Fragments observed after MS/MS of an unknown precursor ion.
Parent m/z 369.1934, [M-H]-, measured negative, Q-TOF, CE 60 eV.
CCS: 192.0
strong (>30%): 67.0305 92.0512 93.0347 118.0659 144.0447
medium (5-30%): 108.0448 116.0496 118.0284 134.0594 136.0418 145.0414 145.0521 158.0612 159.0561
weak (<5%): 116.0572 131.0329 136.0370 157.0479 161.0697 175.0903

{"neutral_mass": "370.2005", "precursor_ion": "C20H25N4O3-", "fragments": "144.0447 C9H6NO-; 118.0659 C8H8N-; 93.0347 C6H5O-; 92.0512 C6H6N-; 67.0305 C3H3N2-", "formula": "C20H26N4O3", "rdbe": "10", "groups": "amide, alcohol, aniline nitrogen, benzene ring, morpholine, pyrazole", "smiles": "O=C(NC1CC(Cn2cccn2)CC1O)c1ccccc1N1CCOCC1"}
